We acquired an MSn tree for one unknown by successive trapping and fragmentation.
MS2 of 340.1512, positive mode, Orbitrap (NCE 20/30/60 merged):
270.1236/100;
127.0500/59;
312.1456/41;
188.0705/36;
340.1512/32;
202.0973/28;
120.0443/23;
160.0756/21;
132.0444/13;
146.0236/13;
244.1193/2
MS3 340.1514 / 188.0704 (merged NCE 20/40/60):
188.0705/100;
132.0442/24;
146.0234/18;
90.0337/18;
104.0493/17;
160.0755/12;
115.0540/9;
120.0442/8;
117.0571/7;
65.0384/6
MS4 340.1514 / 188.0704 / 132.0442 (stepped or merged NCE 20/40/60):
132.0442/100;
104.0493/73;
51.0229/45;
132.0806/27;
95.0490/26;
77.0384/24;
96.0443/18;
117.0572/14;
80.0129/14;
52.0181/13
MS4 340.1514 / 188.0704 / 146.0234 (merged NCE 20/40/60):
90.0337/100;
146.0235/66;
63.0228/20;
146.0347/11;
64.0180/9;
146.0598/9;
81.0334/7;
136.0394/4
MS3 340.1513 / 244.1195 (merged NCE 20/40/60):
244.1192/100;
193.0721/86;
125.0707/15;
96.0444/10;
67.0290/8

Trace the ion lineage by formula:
C16H18N7O2+, minus C5H8N6 gives C11H10NO2+, minus C3H4O gives C8H6NO+
C16H18N7O2+, minus C5H8N6 gives C11H10NO2+, minus C3H6 gives C8H4NO2+
adduct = [M+H]+
formula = C16H17N7O2
smiles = Cn1ccnc1C(=O)c1cccc(NC(=O)CCCn2cnnn2)c1
